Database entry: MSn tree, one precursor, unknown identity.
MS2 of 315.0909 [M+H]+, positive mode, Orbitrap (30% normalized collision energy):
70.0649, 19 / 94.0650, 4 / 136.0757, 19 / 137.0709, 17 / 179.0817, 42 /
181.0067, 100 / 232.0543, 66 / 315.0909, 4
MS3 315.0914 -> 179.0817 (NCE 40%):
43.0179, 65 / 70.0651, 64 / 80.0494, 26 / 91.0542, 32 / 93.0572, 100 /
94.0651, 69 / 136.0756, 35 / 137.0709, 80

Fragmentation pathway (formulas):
C15H15N4O2S+ -(C6H4N2S)-> C9H11N2O2+
- Give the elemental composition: C15H14N4O2S
- What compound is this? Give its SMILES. c1cnc2sc(C(=O)N3CCCC3c3cc(C)on3)nc2c1
